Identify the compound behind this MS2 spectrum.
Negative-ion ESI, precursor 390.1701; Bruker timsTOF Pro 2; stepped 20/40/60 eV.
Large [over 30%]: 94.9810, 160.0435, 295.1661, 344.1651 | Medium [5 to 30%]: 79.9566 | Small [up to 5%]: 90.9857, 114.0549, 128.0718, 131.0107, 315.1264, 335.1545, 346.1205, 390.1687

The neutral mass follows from [M+HCOO]- as 390.1701 - 44.9982 = 345.1719 Da.
Candidates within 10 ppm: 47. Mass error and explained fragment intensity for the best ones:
C13H29F2N3OS2 -0.3 ppm, 94%
C15H27N3O4S -1.0 ppm, 94%
C10H28ClN7O2S +1.5 ppm, 60%
C15H30ClF2NOS +4.1 ppm, 57%
C13H26F3N3O2S +6.1 ppm, 57%
Coverage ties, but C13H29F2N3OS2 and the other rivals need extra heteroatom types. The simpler C15H27N3O4S is right (-1.0 ppm; RDBE 4).
Can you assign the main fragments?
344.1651 C15H26N3O4S-, loss of formic acid from the adduct (CH2O2)
160.0435 C6H10NO2S-, loss of C10H18N2O4
79.9566 O3S-, loss of C16H28N3O3
The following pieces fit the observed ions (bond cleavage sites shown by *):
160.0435 *N1CC2CCS(=O)(=O)C2C1
Best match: CC(C)(CNC(=O)N1CC2CCS(=O)(=O)C2C1)N1CCOCC1 [C15H27N3O4S]
